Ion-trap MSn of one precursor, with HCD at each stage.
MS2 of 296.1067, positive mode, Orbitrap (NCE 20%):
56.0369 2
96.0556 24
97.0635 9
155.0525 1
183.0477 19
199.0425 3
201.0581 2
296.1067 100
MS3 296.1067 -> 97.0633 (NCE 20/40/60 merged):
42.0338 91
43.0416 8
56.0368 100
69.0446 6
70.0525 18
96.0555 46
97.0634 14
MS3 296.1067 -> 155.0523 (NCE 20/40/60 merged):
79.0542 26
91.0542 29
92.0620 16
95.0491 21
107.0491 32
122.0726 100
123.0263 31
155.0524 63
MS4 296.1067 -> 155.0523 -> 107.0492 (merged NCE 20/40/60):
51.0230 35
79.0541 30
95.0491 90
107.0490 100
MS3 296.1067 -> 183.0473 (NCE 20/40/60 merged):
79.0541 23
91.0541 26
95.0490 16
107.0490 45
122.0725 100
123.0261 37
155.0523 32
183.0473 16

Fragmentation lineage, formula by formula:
C13H18N3O3S+ -(C9H11O3S)-> C4H7N3+
C13H18N3O3S+ -(C5H7N3O2)-> C8H11OS+ -(CH4S)-> C7H7O+
C13H18N3O3S+ -(C4H7N3O)-> C9H11O2S+
How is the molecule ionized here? [M+H]+
Suggest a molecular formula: C13H17N3O3S
Annotation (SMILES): O=S(=O)(Nc1cn[nH]c1C)c1cc(C)c(OC)cc1C
